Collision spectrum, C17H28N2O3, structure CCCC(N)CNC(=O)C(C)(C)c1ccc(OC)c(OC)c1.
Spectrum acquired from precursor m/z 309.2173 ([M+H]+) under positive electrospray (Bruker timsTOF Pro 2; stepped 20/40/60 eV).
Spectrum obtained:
#m/z,RelativeIntensity
179.108,1.00
292.192,0.93
151.076,0.21
309.218,0.15
124.053,0.09
164.084,0.08
139.076,0.08
147.081,0.06
149.061,0.06
148.089,0.05
121.066,0.05
138.068,0.04
107.050,0.04
91.055,0.04
136.053,0.04
133.065,0.03
117.071,0.02
